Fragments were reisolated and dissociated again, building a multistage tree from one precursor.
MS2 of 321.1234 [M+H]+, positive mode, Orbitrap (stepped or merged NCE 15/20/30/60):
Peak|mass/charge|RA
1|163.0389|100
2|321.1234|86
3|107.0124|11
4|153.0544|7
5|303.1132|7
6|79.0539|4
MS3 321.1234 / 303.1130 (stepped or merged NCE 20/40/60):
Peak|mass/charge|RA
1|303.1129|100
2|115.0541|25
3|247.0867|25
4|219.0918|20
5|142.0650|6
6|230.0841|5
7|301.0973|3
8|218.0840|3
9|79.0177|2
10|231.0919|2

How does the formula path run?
C19H17N2O3+, minus H2O gives C19H15N2O2+
{"formula": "C19H16N2O3", "smiles": "Cc1ccc2cccc(NC(=O)c3ccc4c(c3)OCCO4)c2n1"}
